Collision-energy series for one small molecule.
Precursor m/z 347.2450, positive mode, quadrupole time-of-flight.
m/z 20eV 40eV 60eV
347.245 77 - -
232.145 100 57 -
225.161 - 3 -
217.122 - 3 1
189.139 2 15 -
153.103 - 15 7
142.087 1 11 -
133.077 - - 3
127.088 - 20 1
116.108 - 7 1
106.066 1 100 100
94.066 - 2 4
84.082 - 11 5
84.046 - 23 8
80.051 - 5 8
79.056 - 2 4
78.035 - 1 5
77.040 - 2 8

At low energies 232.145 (C13H18N3O+) dominates the spectrum; 106.066 (C7H8N+) does so at high energies.
Question: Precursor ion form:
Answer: [M+H]+
Question: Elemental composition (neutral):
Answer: C19H30N4O2
Question: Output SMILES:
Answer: CC1CN(C(=O)NC2CCN(C(C)c3ccncc3)CC2)C(C)CO1
Question: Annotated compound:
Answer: 2,5-dimethyl-N-{1-[1-(pyridin-4-yl)ethyl]piperidin-4-yl}morpholine-4-carboxamide
